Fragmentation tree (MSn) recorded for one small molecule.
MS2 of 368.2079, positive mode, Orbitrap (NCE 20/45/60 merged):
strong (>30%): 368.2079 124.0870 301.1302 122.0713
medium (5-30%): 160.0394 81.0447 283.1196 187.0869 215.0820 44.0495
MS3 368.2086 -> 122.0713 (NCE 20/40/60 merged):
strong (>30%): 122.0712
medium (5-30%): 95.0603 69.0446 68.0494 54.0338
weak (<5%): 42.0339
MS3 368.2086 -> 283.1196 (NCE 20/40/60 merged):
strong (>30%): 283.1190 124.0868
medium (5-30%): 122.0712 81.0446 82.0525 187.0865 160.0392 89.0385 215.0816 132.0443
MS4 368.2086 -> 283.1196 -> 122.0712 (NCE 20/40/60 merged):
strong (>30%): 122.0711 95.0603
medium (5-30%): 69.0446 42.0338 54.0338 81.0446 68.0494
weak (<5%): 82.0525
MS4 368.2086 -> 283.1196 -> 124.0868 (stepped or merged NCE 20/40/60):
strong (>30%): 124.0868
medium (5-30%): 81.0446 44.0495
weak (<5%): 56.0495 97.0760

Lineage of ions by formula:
C20H26N5O2+ -(C14H18N2O2)-> C6H8N3+
C20H26N5O2+ -(C5H11N)-> C15H15N4O2+ -(C9H7NO2)-> C6H8N3+
C20H26N5O2+ -(C5H11N)-> C15H15N4O2+ -(C9H5NO2)-> C6H10N3+
Question: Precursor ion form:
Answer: [M+H]+
Question: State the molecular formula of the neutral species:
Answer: C20H25N5O2
Question: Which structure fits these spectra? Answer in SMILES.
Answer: O=C(NCc1ccc(C(=O)N2CCCCC2)cc1)N1CCn2cncc2C1
